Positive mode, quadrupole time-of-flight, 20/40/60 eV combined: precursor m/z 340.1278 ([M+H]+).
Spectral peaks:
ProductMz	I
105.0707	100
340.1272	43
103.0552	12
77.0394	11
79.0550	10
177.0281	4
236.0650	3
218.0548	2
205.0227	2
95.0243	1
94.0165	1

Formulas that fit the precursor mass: C13H26ClN3OS2 (-0.2 ppm), C16H16F3N3O2 (+3.1 ppm), C11H17N9O2S (-6.1 ppm); 62 CHNOPSFCl formulas within 10 ppm. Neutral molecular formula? C16H16F3N3O2. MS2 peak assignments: 177.0281 C6H4F3N2O+. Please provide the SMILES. CN(CCc1ccccc1)C(=O)c1ccc(OCC(F)(F)F)nn1.
